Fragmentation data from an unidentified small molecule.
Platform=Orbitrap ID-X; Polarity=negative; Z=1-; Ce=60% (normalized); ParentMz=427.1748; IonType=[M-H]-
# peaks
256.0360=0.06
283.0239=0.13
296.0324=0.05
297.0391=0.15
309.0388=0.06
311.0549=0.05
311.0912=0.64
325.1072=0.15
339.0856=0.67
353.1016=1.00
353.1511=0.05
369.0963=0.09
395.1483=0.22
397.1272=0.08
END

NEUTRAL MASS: 428.1835
PRECURSOR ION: C24H27O7-
FRAGMENTS: 395.1483 C23H23O6-; 353.1016 C20H17O6-; 339.0856 C19H15O6-; 325.1072 C19H17O5-; 311.0912 C18H15O5-
NEUTRAL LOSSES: CH4O (methanol) to 395.1483
FORMULA: C24H28O7
RDBE: 11
CLASS: Benzopyrans / 1-benzopyrans
NP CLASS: Shikimates and Phenylpropanoids > Xanthones
GROUPS: phenol, alcohol, methoxy, benzene ring, prenyl
SMILES: COc1c(O)cc2oc3cc(O)c(CC=C(C)C)c(O)c3c(=O)c2c1CCC(C)(C)O
NAME: Garcinone d
